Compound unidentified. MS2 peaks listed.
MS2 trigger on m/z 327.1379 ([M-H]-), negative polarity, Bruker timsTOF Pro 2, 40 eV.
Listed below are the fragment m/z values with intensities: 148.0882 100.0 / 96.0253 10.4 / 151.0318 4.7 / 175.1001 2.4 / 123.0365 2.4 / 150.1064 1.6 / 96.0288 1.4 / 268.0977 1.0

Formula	C16H17FN6O
Smiles	CC(C)(C)c1cc(C(=O)NCc2ccnc(F)c2)nc2ncnn12
Name	7-tert-butyl-N-[(2-fluoropyridin-4-yl)methyl]-[1,2,4]triazolo[1,5-a]pyrimidine-5-carboxamide
